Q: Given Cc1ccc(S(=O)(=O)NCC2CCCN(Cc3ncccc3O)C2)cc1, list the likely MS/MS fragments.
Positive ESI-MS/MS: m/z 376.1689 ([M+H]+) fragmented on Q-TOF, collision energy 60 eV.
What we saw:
80.050 72 C5H6N+
82.066 14 C5H8N+
84.082 8 C5H10N+
91.055 74 C7H7+
96.081 12 C6H10N+
98.097 25 C6H12N+
108.045 100 C6H6NO+
155.017 12 C7H7O2S+
Collision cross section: 187.7
